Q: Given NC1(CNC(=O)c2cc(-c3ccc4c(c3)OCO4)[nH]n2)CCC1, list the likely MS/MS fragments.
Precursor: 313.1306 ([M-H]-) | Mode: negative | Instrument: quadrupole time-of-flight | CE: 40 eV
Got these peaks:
ProductMz	RelativeIntensity	Annotation
187.0515	100
185.0069	74
90.0353	42	C6H4N-
116.0478	42
118.0291	38
157.0352	22
229.0873	3
Ion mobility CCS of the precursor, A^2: 203.8
